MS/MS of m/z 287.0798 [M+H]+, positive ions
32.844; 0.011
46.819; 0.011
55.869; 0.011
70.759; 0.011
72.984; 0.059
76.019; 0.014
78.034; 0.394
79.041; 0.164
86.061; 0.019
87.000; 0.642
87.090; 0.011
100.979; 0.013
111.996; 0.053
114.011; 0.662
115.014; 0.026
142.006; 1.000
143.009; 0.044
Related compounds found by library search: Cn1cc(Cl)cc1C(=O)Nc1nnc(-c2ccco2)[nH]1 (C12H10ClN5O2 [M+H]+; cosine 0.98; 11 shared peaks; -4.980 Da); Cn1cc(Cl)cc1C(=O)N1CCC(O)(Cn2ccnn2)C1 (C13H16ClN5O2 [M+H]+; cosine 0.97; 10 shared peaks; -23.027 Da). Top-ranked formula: C12H15ClN2O4. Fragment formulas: 142.006 C6H5ClNO+; 114.011 C5H5ClN+; 111.996 C5H3ClN+; 79.041 C5H5N+; 78.034 C5H4N+. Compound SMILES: Cn1cc(Cl)cc1C(=O)N1CCOCC1CC(=O)O. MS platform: Bruker timsTOF Pro 2. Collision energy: 60 eV. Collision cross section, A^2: 223.7.
